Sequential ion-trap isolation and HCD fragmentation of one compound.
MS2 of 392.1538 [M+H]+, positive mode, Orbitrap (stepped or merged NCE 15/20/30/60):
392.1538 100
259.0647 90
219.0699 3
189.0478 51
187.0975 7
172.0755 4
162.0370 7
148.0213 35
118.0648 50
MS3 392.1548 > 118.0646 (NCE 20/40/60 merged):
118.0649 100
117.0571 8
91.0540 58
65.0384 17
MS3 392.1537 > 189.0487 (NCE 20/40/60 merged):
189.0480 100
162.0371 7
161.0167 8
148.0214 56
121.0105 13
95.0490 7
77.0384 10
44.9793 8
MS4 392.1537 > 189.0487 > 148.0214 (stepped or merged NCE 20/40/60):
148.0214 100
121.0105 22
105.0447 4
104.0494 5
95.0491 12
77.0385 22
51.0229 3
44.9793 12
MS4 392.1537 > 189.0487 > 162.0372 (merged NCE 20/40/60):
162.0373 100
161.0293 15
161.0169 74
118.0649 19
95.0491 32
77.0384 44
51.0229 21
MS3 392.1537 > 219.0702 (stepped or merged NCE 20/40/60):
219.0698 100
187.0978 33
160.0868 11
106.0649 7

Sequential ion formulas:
C21H22N5OS+ -(C13H14N4OS)-> C8H8N+
C21H22N5OS+ -(C11H11NO)-> C10H11N4S+
FORMULA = C21H21N5OS
SMILES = O=C(CSc1nnc2n1CCN2c1ccccc1)N1CCCc2ccccc21
